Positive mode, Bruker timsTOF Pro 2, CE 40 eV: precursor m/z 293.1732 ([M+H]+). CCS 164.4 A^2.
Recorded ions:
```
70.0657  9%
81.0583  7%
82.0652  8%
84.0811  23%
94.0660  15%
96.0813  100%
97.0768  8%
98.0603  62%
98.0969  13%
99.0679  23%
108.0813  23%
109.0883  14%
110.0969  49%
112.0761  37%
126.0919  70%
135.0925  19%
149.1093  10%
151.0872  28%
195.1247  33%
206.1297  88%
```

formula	C13H20N6O2
smiles	CCc1nc(CN2CCCC(O)(Cn3ccnn3)C2)no1
